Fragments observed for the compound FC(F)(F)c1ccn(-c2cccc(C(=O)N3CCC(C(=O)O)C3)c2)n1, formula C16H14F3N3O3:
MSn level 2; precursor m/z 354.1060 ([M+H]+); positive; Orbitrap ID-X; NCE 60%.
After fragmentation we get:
|| m/z || intensidad || asignación ||
|| 70.065 || 3 || C4H8N+ ||
|| 93.057 || 8 || C6H7N+ ||
|| 116.049 || 7 || C8H6N+ ||
|| 133.045 || 2 ||  ||
|| 134.060 || 14 || C8H8NO+ ||
|| 142.052 || 15 || C9H6N2+ ||
|| 149.071 || 13 ||  ||
|| 182.040 || 2 ||  ||
|| 184.037 || 15 ||  ||
|| 191.041 || 82 || C10H5F2N2+ ||
|| 202.047 || 3 ||  ||
|| 211.048 || 100 || C10H6F3N2+ ||
|| 229.058 || 22 ||  ||
|| 239.043 || 40 || C11H6F3N2O+ ||
